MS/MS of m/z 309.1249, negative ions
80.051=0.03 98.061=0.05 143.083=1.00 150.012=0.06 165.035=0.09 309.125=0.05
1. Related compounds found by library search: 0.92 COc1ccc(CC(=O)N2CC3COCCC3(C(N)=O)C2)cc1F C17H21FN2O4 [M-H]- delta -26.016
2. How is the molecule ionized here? [M-H]-
3. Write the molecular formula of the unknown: C15H19FN2O4
4. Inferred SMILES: COc1ccc(F)cc1CC(=O)N1CCCC(O)(C(N)=O)C1
5. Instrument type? Bruker timsTOF Pro 2
6. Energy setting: 20/40/60 eV combined
7. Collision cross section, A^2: 168.4
